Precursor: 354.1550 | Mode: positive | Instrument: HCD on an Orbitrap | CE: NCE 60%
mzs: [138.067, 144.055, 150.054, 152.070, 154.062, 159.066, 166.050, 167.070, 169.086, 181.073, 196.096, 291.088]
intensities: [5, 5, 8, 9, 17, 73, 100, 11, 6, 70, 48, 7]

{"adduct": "[M+H]+", "neutral_mass": "353.1488", "candidate_formulas": "C10H20F5N5O3 (-2.6 ppm), C18H19N5O3 (-3.0 ppm), C17H27Cl2F2N (-3.2 ppm); 27 CHNOPSFCl formulas within 5 ppm", "formula": "C18H19N5O3", "smiles": "COc1cc(OC)c(C2N=C(N)Nc3nc4ccccc4n32)cc1OC"}
